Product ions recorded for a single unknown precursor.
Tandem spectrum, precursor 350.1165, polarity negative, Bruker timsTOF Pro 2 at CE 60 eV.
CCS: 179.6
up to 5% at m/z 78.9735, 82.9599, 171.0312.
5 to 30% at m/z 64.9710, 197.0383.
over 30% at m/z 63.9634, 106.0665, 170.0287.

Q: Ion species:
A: [M-H]-
Q: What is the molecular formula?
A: C14H20F3N3O2S
Q: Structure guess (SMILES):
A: CC(C(F)(F)F)S(=O)(=O)NC1CCN(Cc2ccccn2)CC1
